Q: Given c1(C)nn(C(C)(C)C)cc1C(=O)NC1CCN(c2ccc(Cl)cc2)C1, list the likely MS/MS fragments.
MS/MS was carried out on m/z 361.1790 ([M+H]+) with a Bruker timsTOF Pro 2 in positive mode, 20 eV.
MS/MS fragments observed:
(109.0405,217); (165.1032,1000); (305.1172,73); (361.1800,907)
CCS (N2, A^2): 197.1
